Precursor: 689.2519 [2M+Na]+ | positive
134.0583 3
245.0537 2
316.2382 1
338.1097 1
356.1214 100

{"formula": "C17H20FN3OS", "smiles": "Fc1ccccc1Cc1sc(NC(=O)C2CCC(N)C2)nc1C", "instrument": "Bruker timsTOF Pro 2", "collision_energy": "60 eV", "ccs": "267.0"}
